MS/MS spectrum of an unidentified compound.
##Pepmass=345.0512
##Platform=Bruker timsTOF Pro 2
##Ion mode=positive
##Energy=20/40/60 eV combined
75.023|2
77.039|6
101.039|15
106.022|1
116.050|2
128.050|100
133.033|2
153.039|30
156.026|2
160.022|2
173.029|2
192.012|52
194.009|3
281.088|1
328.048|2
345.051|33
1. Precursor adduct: [M+H]+
2. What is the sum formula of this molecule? C17H10F2N2O2S
3. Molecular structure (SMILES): C#Cc1cc(F)c(NS(=O)(=O)c2cccc3cccnc23)c(F)c1
